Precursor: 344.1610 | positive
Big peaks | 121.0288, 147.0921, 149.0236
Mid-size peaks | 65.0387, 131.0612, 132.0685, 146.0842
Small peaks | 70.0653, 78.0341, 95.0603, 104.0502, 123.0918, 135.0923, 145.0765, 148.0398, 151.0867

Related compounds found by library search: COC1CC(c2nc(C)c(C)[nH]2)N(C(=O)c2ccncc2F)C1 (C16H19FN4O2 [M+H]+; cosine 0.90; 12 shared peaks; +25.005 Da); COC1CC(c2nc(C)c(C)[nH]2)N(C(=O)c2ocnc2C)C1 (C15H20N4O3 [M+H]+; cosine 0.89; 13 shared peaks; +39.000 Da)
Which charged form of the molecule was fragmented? [M+H]+
Mass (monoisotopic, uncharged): 343.1532
Neutral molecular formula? C18H21N3O4
Exercise: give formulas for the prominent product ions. 149.0236 C8H5O3+; 147.0921 C9H11N2+; 132.0685 C8H8N2+; 131.0612 C8H7N2+; 121.0288 C7H5O2+
Functional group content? amide, methoxy, benzene ring, pyrrolidine, imidazole
Tentative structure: c1cc(C(=O)N2CC(OC)CC2c2nc(C)c(C)[nH]2)cc2c1OCO2
Any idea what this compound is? 2-[(2S,4R)-1-(1,3-dioxaindane-5-carbonyl)-4-methoxypyrrolidin-2-yl]-4,5-dimethyl-1H-imidazole
Instrument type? Bruker timsTOF Pro 2
CE: 60 eV
CCS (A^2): 185.1
